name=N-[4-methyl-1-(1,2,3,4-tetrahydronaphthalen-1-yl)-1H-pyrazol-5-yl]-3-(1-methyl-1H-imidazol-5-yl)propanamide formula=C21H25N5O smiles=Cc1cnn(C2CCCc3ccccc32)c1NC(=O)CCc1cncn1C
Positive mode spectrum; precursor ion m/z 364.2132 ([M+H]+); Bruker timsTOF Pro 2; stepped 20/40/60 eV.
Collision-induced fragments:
low: 83.061	116.063	129.071	216.125 | mid: 91.055	95.061	98.072	109.077	131.086	364.214 | high: 137.072	234.136
Collision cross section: 185.4
